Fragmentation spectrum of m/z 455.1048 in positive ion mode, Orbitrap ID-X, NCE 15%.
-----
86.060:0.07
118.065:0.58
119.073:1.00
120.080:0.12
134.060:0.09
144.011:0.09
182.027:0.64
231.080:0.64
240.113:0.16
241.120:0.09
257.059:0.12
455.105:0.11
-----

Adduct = [M+H]+
Formula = C18H22N4O6S2
Fragments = 231.080 C9H15N2O3S+, 182.027 C8H8NO2S+, 120.080 C8H10N+, 119.073 C8H9N+, 118.065 C8H8N+
Rdbe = 10
Smiles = Cn1cc(S(=O)(=O)N2CCOCC2)cc1C(=O)NS(=O)(=O)N1CCc2ccccc21
